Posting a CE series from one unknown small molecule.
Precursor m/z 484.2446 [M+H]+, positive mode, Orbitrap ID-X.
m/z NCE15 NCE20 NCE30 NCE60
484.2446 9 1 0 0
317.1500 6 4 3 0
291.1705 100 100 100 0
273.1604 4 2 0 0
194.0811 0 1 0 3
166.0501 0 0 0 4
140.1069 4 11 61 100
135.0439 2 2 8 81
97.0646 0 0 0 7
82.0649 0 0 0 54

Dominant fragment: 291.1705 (C16H23N2O3+) at low energy, 140.1069 (C8H14NO+) at high energy.
Q: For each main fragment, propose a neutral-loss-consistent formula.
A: 291.1705 C16H23N2O3+, 140.1069 C8H14NO+, 135.0439 C8H7O2+, 82.0649 C5H8N+
Q: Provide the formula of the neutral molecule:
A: C26H33N3O6
Q: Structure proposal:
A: c1(C(=O)OCC)c(C)[nH]c(C(=O)N2CCC(C(C)C(=O)NCc3ccc4c(c3)OCO4)CC2)c1C
